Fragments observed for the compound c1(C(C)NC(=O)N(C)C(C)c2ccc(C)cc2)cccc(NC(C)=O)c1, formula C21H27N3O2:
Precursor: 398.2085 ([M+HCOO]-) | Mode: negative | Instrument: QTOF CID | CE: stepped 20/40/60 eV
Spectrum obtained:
m/z	height	label
118.067	8	C8H8N-
134.061	3	C8H8NO-
135.093	8	C8H11N2-
160.077	32	C10H10NO-
177.104	3	C10H13N2O-
192.114	11	C10H14N3O-
203.084	22	C11H11N2O2-
234.126	8	C12H16N3O2-
352.204	100	C21H26N3O2-
